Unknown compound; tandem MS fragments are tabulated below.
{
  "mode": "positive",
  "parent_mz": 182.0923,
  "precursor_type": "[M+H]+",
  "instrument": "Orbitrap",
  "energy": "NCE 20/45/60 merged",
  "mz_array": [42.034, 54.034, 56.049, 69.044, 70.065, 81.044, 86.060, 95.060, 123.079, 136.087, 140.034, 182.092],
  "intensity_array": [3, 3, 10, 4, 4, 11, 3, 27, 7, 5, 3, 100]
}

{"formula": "C8H11N3O2", "smiles": "O=C(O)CN1CCn2ccnc2C1"}
